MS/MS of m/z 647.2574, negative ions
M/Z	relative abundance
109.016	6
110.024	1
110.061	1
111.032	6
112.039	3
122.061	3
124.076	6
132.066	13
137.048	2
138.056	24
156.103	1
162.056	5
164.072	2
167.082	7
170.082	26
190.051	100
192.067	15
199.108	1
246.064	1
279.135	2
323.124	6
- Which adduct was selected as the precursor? [2M-H]-
- What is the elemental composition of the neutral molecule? C15H20N2O6
- Structural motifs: carboxylic acid; amide; lactam; methoxy; furan
- What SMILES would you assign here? COCCN(CC(=O)O)C(=O)C1CC(=O)N(Cc2ccco2)C1
- Which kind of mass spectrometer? Bruker timsTOF Pro 2
- Collision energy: 60 eV
- Collision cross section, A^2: 242.4
